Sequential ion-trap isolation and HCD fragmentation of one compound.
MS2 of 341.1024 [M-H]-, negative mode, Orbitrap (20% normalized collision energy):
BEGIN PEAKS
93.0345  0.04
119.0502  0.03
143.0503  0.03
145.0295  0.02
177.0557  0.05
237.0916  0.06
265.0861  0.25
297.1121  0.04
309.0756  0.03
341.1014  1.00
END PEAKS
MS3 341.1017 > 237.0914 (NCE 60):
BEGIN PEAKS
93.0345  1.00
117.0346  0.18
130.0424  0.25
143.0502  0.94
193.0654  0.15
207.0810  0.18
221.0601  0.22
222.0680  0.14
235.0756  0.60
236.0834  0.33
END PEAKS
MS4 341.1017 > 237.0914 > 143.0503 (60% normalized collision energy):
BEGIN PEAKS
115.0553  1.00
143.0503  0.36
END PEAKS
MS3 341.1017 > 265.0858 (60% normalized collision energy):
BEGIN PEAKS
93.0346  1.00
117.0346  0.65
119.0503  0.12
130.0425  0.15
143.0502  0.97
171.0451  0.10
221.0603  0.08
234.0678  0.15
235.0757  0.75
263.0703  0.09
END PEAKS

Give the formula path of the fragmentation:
C19H17O6- -(C3H4O4)-> C16H13O2- -(C6H6O)-> C10H7O-
C19H17O6- -(C2H4O3)-> C17H13O3-
Q: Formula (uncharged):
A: C19H18O6
Q: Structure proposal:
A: COC(=O)C1C(c2ccc(O)cc2)C(C(=O)O)C1c1ccc(O)cc1
